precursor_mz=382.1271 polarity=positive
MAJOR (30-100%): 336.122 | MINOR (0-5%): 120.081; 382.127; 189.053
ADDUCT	[M+H]+
CANDIDATE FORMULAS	C19H18F3NO4 (+2.7 ppm), C16H19N3O8 (+6.8 ppm), C12H26Cl2FN3O5 (-9.3 ppm); 125 CHNOPSFCl formulas within 10 ppm
FORMULA	C19H18F3NO4
RDBE	10
GROUPS	carboxylic acid, amide, benzene ring, trifluoromethyl
NAME	2-(3-{2-[3-(2,2,2-trifluoroethoxy)phenyl]acetamido}phenyl)propanoic acid
SMILES	CC(C(=O)O)c1cccc(NC(=O)Cc2cccc(OCC(F)(F)F)c2)c1
INSTRUMENT	Bruker timsTOF Pro 2
COLLISION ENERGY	20 eV
CCS	187.9
